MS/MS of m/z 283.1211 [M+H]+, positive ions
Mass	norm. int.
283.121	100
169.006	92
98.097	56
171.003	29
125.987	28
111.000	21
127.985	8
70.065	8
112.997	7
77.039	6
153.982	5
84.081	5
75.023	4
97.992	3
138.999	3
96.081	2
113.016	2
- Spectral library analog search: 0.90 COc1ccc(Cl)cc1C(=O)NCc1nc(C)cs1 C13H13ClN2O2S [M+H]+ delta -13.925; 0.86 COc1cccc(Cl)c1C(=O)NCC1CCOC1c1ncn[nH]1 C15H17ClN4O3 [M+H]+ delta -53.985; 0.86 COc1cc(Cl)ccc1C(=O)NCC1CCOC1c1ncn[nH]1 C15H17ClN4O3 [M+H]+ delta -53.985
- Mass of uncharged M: 282.1135
- Formula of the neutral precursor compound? C14H19ClN2O2
- Identify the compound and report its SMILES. COc1cc(Cl)ccc1C(=O)NCC1CCCN1C
- Which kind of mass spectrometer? Bruker timsTOF Pro 2
- Collision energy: 20/40/60 eV combined
- CCS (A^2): 166.6
